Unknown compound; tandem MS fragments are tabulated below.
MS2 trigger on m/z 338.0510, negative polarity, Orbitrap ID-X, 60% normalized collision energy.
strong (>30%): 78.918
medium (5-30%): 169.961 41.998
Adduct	[M-H]-
Formula	C14H18BrN3O2
Groups	amide, tertiary amine, benzene ring, piperidine, aryl bromide
Smiles	O=C(N)C1CCN(CC(=O)Nc2ccc(Br)cc2)CC1
